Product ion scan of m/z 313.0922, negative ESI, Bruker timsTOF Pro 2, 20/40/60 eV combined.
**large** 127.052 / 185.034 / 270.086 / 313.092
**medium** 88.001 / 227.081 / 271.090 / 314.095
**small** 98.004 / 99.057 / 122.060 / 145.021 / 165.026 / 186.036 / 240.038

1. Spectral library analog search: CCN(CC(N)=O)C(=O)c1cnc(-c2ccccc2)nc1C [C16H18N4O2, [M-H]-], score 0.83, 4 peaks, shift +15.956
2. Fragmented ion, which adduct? [M-H]-
3. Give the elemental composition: C13H13F3N4O2
4. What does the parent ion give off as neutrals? CHNO (isocyanic acid) to 270.086
5. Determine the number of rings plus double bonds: 8
6. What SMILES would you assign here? CCC(NC(=O)c1ccc2nc(C(F)(F)F)cn2c1)C(N)=O
